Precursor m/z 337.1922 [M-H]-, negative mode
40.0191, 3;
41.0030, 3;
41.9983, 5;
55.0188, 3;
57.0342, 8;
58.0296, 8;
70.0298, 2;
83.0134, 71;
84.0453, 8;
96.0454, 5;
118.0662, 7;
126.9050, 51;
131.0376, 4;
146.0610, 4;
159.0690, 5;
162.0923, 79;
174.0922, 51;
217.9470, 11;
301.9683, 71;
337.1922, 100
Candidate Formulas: C21H26N2O2 (+0.1 ppm), C18H30ClF3 (+2.0 ppm), C14H23FN8O (+4.7 ppm); 14 CHNOPSFCl formulas within 5 ppm
Formula: C21H26N2O2
Smiles: CC(NC(=O)CCCC(=O)NC(C)c1ccccc1)c1ccccc1
Instrument: Orbitrap ID-X, MSn scans merged into one pseudo-MS2
Collision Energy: NCE 20/40/45/60 merged
